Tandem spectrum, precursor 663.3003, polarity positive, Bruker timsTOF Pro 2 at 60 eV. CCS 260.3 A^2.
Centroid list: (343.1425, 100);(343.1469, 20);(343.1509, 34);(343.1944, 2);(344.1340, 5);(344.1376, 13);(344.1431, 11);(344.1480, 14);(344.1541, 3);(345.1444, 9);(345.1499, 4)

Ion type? [2M+Na]+. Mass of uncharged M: 320.1558. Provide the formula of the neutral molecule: C17H24N2O2S.
